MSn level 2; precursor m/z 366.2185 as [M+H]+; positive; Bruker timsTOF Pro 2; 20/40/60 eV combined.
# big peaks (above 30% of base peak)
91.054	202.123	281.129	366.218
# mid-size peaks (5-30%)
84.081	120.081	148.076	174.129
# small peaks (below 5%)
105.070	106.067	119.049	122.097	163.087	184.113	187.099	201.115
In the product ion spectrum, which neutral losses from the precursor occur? C5H11N (piperidine) to 281.129
Chemical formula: C22H27N3O2
Compound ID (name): 3-(dimethylamino)-N-{[4-(piperidine-1-carbonyl)phenyl]methyl}benzamide
Structure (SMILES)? CN(C)c1cccc(C(=O)NCc2ccc(C(=O)N3CCCCC3)cc2)c1
